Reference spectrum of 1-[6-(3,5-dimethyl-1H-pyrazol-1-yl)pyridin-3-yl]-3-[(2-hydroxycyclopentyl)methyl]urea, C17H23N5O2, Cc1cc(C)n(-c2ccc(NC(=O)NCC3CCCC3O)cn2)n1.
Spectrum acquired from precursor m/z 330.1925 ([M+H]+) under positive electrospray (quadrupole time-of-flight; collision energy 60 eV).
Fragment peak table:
major, over 30%	171.0559 [C10H7N2O+]	172.0627	215.0937 [C11H11N4O+]	119.0244 [C6H3N2O+]	174.0667 [C9H8N3O+]
moderate, 5 to 30%	91.0296 [C5H3N2+]	147.0561 [C8H7N2O+]	159.0462
